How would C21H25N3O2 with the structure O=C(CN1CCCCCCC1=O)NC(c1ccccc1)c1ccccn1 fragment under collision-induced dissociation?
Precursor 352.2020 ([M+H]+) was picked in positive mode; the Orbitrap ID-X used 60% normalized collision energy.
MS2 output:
       m/z  intensità assegnazione
--------------------------------
   44.0493         14     C2H6N+
   55.0540          7      C4H7+
   58.0285         11    C2H4NO+
   70.0648          6     C4H8N+
   83.0851          9     C6H11+
   84.0804          8    C5H10N+
   96.0803         15    C6H10N+
  112.1117        100    C7H14N+
  140.1066         91   C8H14NO+
  167.0728          7    C12H9N+
  168.0804         23   C12H10N+
